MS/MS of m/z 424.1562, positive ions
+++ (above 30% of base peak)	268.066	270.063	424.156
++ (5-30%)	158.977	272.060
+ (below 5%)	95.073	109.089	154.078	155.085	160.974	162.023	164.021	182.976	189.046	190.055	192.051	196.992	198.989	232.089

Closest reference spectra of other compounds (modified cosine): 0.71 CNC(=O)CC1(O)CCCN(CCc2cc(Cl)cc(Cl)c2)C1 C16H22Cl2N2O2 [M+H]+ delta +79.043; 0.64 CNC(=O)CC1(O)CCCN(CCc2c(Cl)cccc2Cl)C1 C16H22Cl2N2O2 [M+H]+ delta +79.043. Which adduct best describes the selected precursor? [M+H]+. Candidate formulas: C13H25ClF3N5O5 (-1.7 ppm), C21H27Cl2N3O2 (+2.1 ppm), C16H32ClF2NO3S2 (+2.1 ppm), C16H26F5NO4S (-3.2 ppm), C13H31Cl2N5O4S (+3.6 ppm); 173 CHNOPSFCl formulas within 10 ppm. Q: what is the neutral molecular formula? C21H27Cl2N3O2. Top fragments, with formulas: 268.066 C14H16Cl2N+. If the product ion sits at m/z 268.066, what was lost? C7H12N2O2. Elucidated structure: CC(=O)N1CCN(C(=O)C(C)N2CCC(=Cc3cc(Cl)ccc3Cl)CC2)CC1. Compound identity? 1-(4-acetylpiperazin-1-yl)-2-{4-[(2,5-dichlorophenyl)methylidene]piperidin-1-yl}propan-1-one. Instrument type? Bruker timsTOF Pro 2. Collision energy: 20/40/60 eV combined. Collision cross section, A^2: 201.7.
